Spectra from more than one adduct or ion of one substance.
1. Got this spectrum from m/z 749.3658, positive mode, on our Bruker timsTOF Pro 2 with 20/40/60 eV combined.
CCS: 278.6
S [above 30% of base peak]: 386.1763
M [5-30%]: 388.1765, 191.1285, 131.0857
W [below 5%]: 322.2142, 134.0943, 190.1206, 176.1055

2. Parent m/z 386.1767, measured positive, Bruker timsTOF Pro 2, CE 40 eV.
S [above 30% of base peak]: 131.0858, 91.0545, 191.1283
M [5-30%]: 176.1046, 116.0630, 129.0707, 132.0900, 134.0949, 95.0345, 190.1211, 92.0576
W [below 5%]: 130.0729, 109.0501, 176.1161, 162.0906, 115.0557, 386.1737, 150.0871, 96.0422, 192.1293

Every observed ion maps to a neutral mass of 363.1883 from 749.3658 as [2M+Na]+; 363.1875 from 386.1767 as [M+Na]+.
Formula	C20H29NO3S
Fragments	from the [2M+Na]+ precursor, 386.1763 C20H29NNaO3S+; 131.0857 C10H11+
Smiles	C(=O)(NC1CCCCC1C)C(C)S(=O)(=O)Cc1ccccc1C1CC1
